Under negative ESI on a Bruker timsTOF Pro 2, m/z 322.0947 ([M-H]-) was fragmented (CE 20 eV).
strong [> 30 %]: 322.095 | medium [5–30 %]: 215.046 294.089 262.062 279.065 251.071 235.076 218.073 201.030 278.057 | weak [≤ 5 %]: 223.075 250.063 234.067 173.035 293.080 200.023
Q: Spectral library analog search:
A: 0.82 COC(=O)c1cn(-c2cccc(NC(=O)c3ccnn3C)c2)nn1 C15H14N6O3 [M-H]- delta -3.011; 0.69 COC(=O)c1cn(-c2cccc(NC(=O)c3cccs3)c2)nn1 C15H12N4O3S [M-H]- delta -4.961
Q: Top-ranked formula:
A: C16H13N5O3
Q: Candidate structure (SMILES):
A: COC(=O)c1cn(-c2cccc(NC(=O)c3ccccn3)c2)nn1
